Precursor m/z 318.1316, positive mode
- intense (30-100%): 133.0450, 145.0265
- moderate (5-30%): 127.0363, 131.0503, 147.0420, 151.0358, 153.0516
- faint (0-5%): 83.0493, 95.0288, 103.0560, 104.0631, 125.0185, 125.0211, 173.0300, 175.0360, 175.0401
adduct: [M+H]+
neutral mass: 317.1239
formula: C15H18F3NO3
rdbe: 6
smiles: O=C(NCC(O)COc1ccc(C(F)(F)F)cc1)C1CCC1
instrument: Bruker timsTOF Pro 2
collision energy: 60 eV
ccs: 176.4
